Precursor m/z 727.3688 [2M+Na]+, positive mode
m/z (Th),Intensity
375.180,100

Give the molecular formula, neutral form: C20H24N4O2
Unsaturation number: 11
Which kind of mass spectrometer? Bruker timsTOF Pro 2
Which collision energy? 40 eV
CCS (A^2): 251.7
